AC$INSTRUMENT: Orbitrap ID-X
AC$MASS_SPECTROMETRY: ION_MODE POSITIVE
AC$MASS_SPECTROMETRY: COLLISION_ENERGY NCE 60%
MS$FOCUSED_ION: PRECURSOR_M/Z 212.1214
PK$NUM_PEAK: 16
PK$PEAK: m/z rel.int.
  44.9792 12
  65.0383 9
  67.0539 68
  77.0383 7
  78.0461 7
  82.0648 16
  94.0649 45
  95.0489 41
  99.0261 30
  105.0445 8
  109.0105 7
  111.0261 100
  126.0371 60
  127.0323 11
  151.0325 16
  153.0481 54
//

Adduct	[M+H]+
Formula	C10H17N3S
Groups	secondary amine, thiazole
Smiles	CCCNC1CCc2nc(N)sc2C1
